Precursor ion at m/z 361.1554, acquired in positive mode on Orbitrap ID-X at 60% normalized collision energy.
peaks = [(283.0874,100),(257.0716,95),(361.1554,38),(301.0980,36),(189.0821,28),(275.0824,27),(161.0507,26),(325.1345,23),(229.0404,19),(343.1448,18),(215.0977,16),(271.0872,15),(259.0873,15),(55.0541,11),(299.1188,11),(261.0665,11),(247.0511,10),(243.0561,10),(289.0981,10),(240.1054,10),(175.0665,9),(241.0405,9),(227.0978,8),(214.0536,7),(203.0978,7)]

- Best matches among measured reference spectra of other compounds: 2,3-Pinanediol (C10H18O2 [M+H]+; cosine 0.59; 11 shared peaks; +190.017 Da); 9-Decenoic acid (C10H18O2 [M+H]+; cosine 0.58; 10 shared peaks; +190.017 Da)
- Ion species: [M+H]+
- What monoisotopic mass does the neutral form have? 360.1485
- Candidate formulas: C15H25F4O3P (+1.1 ppm), C19H21FN2O4 (-1.1 ppm), C13H22FN6O3P (+1.7 ppm), C10H24N4O10 (-3.1 ppm), C13H26ClFN2O6 (+4.9 ppm); 45 CHNOPSFCl formulas within 5 ppm
- Suggest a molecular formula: C19H21FN2O4
- Which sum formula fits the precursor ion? C19H22FN2O4+
- Main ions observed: 325.1345 C19H18FN2O2+; 301.0980 C16H14FN2O3+; 283.0874 C16H12FN2O2+; 275.0824 C14H12FN2O3+; 257.0716 C14H10FN2O2+
- So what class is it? Quinolines and derivatives / Quinoline carboxylic acids
- Give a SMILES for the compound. CC1CCc2c(N3CCC(O)CC3)c(F)cc3c(=O)c(C(=O)O)cn1c23
- Exam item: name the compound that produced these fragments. nadifloxacin
